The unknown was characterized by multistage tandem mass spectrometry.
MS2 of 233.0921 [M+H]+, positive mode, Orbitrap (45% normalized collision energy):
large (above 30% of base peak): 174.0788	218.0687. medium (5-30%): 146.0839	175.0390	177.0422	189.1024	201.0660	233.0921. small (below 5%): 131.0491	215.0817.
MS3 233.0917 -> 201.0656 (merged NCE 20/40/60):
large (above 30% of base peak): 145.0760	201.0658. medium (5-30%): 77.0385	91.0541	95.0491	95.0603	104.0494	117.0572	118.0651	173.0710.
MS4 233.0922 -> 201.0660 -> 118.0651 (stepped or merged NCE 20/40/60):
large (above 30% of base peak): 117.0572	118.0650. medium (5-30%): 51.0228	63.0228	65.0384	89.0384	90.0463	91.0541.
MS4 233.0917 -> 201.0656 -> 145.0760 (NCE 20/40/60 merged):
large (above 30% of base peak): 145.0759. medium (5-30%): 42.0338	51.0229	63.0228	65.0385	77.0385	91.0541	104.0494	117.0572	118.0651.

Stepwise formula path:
C12H13N2O3+ -(CH4O)-> C11H9N2O2+ -(C2O2)-> C9H9N2+
{"formula": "C12H12N2O3", "smiles": "COc1ccc(C(=O)O)cc1-c1ccn(C)n1"}
